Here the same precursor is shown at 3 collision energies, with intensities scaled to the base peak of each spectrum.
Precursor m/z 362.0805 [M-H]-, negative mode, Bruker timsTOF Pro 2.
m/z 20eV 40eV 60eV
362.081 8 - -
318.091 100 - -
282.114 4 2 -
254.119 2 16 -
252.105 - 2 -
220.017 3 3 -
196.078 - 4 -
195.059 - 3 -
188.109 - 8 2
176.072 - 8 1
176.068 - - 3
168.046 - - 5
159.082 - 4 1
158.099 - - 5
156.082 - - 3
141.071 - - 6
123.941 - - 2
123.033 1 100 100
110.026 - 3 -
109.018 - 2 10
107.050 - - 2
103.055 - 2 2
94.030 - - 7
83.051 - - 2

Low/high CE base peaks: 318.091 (C17H17ClNO3-) / 123.033 (C6H5NO2-).
Question: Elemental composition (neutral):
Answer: C18H18ClNO5
Question: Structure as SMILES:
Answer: C1CC(CNC(=O)c2ccc(C(=O)O)o2)(c2ccccc2Cl)CCO1
Question: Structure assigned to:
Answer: 5-({[4-(2-chlorophenyl)oxan-4-yl]methyl}carbamoyl)furan-2-carboxylic acid
